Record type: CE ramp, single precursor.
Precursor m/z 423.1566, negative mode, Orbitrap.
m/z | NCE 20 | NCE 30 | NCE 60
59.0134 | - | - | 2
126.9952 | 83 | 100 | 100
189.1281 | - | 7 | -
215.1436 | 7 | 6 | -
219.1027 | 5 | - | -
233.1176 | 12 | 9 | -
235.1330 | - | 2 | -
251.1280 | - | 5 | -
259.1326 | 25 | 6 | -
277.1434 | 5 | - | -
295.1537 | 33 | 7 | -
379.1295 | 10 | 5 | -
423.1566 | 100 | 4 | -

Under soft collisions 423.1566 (C22H28ClO6-) leads; under hard collisions 126.9952 (C6H4ClO-) leads.
{"adduct": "[M-H]-", "fragments": "295.1537 C16H23O5-; 259.1326 C16H19O3-; 233.1176 C14H17O3-; 126.9952 C6H4ClO-", "formula": "C22H29ClO6", "class": "Lipids and lipid-like molecules > Fatty Acyls > Eicosanoids", "name": "cloprostenol", "smiles": "O=C(O)CCCC=CCC1C(O)CC(O)C1C=CC(O)COc1cccc(Cl)c1"}
